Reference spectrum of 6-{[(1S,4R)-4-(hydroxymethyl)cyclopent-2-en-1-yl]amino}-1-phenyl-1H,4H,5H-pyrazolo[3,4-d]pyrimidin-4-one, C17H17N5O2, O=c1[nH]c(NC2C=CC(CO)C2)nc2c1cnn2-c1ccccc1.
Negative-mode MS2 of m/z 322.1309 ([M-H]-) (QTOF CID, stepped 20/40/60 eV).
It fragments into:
mz & INTENSITY \\
137.072 & 31 \\
141.046 & 172 \\
183.068 & 51 \\
184.051 & 72 \\
226.073 & 999 \\
322.131 & 984 \\
CCS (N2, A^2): 177.2
